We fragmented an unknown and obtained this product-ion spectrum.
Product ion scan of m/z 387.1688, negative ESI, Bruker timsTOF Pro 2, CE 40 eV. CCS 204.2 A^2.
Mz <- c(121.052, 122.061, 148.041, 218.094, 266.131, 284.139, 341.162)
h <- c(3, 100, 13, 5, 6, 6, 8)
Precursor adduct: [M+HCOO]-
Formula: C18H22N4O3
Substructure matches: amide, lactam, phenol, benzene ring, pyrazole
Which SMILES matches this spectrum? Cc1ccc(O)c(NC(=O)C2CCC(=O)N(C)C2c2cnn(C)c2)c1
